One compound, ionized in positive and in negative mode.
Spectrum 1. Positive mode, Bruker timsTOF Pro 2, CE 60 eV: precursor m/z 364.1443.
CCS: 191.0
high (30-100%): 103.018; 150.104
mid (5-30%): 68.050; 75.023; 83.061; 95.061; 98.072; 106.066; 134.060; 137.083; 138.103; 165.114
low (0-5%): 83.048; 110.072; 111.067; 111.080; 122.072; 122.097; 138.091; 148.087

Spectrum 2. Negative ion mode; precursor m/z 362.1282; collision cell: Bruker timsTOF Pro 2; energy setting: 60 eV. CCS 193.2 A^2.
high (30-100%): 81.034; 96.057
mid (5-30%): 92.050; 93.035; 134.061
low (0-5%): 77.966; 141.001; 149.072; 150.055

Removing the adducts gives 363.1370 from 364.1443 as [M+H]+, 363.1355 from 362.1282 as [M-H]-.
- Which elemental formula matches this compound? C16H21N5O3S
- Top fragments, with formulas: from the [M-H]- precursor, 134.061 C8H8NO-; 96.057 C4H6N3-; 92.050 C6H6N-; 77.966 NO2S-
- Resolved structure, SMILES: CCc1nc2n(n1)CCCC2NS(=O)(=O)c1ccc(C(=O)NC)cc1
